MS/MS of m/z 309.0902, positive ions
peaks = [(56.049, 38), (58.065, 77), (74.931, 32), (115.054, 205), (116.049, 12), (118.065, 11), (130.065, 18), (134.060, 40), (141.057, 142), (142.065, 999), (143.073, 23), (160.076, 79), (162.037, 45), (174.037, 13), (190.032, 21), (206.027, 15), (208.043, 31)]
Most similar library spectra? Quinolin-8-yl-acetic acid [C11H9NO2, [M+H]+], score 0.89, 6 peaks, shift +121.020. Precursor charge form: [M+H]+. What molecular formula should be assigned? C14H16N2O4S. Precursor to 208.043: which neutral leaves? C4H7NO2. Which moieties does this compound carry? carboxylic acid, sulfonamide, benzene ring, pyridine. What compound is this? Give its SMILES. Cc1cc(S(=O)(=O)N(C)C(C)C(=O)O)c2ncccc2c1. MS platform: Orbitrap ID-X. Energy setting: 60% (normalized).
